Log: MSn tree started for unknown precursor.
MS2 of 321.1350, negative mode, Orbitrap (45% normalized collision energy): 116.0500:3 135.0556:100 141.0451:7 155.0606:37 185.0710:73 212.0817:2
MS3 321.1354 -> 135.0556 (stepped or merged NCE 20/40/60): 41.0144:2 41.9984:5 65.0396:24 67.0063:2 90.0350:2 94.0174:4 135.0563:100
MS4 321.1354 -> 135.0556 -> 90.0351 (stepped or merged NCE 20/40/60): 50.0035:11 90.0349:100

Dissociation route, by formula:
C18H17N4O2- -(C11H10N2O)-> C7H7N2O- -(CH3NO)-> C6H4N-
Ion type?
[M-H]-
Predicted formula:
C18H18N4O2
Top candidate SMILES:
O=C(NCCn1cnc(C2CC2)cc1=O)c1ccc2cc[nH]c2c1
